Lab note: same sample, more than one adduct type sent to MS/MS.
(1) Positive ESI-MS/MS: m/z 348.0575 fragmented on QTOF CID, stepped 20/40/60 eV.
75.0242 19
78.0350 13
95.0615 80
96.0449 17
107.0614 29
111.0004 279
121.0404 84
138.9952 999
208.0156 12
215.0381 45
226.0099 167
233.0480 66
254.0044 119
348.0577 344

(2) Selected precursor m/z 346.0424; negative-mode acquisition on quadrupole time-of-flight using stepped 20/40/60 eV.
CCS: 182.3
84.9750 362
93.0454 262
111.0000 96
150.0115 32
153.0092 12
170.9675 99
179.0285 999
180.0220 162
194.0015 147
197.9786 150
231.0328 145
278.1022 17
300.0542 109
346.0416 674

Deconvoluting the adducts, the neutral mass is 347.0502 from 348.0575 as [M+H]+, 347.0497 from 346.0424 as [M-H]-.
Question: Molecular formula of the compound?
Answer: C16H14ClN3O2S
Question: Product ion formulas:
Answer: from the [M-H]- precursor, 197.9786 C8H5ClNOS-, 180.0220 C9H7ClNO-, 179.0285 C8H7N2OS-, 93.0454 C5H5N2-, 84.9750 C3HOS-
Question: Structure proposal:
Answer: O=C(Nc1cccnc1)C1CSCN1C(=O)c1ccc(Cl)cc1
Question: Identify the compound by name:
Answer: 3-(4-chlorobenzoyl)-N-(pyridin-3-yl)-1,3-thiazolidine-4-carboxamide
